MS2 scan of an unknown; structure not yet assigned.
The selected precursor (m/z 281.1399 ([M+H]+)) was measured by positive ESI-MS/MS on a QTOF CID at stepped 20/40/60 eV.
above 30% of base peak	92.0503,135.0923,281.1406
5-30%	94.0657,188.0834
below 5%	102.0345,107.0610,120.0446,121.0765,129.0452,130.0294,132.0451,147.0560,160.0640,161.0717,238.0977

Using [M+H]+, the arithmetic 281.1399 - 1.0073 gives 280.1326 Da for M.
The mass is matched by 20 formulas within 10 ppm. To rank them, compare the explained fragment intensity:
C16H16N4O +0.8 ppm, 100%
C13H17FN4O2 -3.3 ppm, 99%
C14H21N2O2P -5.1 ppm, 99%
C15H21ClN2O -5.8 ppm, 92%
C16H16N4O (+0.8 ppm, RDBE 11) gives the best fit to the product ions.
Peak-by-peak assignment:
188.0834 C10H10N3O+, loss of C6H7N
147.0560 C8H7N2O+, loss of C8H10N2
135.0923 C8H11N2+, loss of C8H6N2O
94.0657 C6H8N+, loss of C10H9N3O
92.0503 C6H6N+, loss of C10H11N3O
Substructures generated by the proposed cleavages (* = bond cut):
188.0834 *N(C)Cc1nc2ccccc2c(=O)[nH]1
147.0560 *c1nc2ccccc2c(=O)[nH]1
135.0923 *CN(C)Cc1cccnc1
94.0657 *Cc1cccnc1
It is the C16H16N4O compound drawn as CN(Cc1cccnc1)Cc1nc2ccccc2c(=O)[nH]1.
Isomers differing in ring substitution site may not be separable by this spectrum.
